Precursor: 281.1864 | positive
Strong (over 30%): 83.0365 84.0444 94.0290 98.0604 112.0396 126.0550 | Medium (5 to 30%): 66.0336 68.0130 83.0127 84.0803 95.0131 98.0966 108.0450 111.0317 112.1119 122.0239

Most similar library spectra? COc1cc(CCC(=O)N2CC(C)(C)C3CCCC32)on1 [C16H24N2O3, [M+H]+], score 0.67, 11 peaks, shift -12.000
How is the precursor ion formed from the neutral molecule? [M+H]+
State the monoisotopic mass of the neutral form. 280.1787
Chemical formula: C15H24N2O3
Formula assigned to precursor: C15H25N2O3+
Structure, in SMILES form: CCC1CCCN(C(=O)CCc2cc(OC)no2)CC1
Which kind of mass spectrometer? Bruker timsTOF Pro 2
Collision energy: 60 eV
Collision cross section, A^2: 168.1
